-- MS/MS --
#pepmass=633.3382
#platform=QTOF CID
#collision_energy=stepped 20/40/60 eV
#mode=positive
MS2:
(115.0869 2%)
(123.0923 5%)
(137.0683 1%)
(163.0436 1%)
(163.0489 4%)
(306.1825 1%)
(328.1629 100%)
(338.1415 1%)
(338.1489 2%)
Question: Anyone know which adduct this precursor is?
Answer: [2M+Na]+
Question: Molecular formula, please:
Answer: C16H23N3O3
Question: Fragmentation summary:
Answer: 328.1629 C16H23N3NaO3+; 163.0489 C6H8N2NaO2+; 123.0923 C7H11N2+
Question: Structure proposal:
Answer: CC(C)Oc1ccccc1CNC(=O)NC1CCCNC1=O
Question: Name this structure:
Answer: 1-(2-oxopiperidin-3-yl)-3-{[2-(propan-2-yloxy)phenyl]methyl}urea
